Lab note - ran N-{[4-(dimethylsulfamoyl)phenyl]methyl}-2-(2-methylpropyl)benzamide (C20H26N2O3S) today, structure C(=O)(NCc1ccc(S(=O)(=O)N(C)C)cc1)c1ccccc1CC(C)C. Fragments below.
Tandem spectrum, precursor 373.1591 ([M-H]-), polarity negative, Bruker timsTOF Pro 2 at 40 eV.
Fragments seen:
[104.051:16%;120.046:33%;168.013:100%;184.045:53%;194.999:15%;239.050:12%;265.148:68%;373.161:21%]
CCS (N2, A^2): 193.7
